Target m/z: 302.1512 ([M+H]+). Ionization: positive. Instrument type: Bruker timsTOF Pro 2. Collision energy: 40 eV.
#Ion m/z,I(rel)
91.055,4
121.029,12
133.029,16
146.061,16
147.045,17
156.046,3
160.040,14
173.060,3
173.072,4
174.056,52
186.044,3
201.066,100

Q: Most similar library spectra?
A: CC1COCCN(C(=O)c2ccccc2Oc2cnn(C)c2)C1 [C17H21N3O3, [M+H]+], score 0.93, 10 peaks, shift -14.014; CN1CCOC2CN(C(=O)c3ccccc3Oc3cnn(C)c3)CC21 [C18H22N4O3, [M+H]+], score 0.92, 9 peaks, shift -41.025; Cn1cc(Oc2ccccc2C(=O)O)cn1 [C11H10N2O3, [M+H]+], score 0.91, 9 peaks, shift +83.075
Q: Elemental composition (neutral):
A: C16H19N3O3
Q: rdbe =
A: 9
Q: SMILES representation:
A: Cn1cc(Oc2ccccc2C(=O)NC2CCCOC2)cn1
